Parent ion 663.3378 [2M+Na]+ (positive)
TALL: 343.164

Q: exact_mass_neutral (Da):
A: 320.1736
Q: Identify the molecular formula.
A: C17H24N2O4
Q: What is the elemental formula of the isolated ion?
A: C34H48N4NaO8+
Q: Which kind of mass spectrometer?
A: Bruker timsTOF Pro 2
Q: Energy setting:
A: 20/40/60 eV combined
Q: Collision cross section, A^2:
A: 260.5
